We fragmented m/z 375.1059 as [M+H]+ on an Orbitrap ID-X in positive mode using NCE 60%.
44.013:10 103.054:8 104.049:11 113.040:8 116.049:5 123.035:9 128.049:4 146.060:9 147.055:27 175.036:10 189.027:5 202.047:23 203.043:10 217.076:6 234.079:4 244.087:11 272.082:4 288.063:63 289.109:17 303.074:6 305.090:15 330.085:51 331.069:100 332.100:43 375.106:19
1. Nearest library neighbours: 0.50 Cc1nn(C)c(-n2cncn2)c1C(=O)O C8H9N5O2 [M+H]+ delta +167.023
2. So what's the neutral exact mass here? 374.0991
3. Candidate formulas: C9H20Cl2N8O4 (+0.4 ppm), C18H13F3N4O2 (-1.2 ppm), C13H19FN6O2S2 (-2.3 ppm), C19H17F2N2O2P (-2.5 ppm), C18H19ClN4OS (+4.8 ppm); 74 CHNOPSFCl formulas within 5 ppm
4. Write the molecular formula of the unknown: C18H13F3N4O2
5. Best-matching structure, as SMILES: NC(=O)c1cccc(-c2cc(Nc3ccc(OC(F)(F)F)cc3)ncn2)c1
6. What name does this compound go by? GNF-2
